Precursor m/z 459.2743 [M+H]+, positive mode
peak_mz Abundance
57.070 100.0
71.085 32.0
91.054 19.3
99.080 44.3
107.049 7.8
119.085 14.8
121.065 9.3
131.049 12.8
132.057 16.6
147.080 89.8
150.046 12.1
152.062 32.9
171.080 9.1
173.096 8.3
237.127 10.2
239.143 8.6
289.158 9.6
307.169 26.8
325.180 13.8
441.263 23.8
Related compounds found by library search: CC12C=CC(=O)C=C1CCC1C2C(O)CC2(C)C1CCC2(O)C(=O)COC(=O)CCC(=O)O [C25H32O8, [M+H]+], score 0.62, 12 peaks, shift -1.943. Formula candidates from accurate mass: C27H38O6 (+0.4 ppm), C21H39FN6S2 (+1.9 ppm), C17H39FN6O5S (-3.6 ppm); 53 CHNOPSFCl formulas within 5 ppm. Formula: C27H38O6. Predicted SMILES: CC(C)(C)CC(=O)OCC(=O)C1(O)CCC2C3CCC4=CC(=O)C=CC4(C)C3C(O)CC21C. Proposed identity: prednisolone tebutate. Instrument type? Orbitrap ID-X, MSn scans merged into one pseudo-MS2. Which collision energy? stepped or merged NCE 15/20/40/60.
